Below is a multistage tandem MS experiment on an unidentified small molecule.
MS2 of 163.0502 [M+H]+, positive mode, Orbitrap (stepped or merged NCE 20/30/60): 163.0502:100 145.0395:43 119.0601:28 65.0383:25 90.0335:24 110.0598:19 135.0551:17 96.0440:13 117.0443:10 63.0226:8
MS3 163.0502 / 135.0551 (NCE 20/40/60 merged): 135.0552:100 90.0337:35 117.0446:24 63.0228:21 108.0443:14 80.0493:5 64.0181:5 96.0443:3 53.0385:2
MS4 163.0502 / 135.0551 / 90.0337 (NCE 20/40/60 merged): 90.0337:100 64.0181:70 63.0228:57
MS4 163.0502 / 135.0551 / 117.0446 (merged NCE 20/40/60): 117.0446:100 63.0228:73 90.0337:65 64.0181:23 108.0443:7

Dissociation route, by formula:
C8H7N2O2+, minus CO gives C7H7N2O+, minus CH3NO gives C6H4N+
C8H7N2O2+, minus CO gives C7H7N2O+, minus H2O gives C7H5N2+
formula	C8H6N2O2
smiles	O=C(O)c1cnn2ccccc12
